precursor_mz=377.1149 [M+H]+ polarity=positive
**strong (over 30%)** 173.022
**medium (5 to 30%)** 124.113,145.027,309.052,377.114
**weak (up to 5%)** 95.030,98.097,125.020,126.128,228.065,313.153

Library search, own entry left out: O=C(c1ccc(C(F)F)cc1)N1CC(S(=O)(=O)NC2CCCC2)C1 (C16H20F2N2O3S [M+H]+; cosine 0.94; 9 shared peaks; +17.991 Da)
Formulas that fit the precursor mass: C10H18F6N2O6 (+1.9 ppm), C16H19F3N2O3S (+2.1 ppm), C16H22FO7P (-2.9 ppm), C11H20ClF3N6OS (+4.3 ppm), C11H20N8O3S2 (-6.3 ppm); 142 CHNOPSFCl formulas within 10 ppm
What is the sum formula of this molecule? C16H19F3N2O3S
Top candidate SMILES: O=C(c1cccc(C(F)F)c1F)N1CC(S(=O)(=O)NC2CCCC2)C1
Instrument: Bruker timsTOF Pro 2
CE: 20/40/60 eV combined
CCS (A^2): 187.4
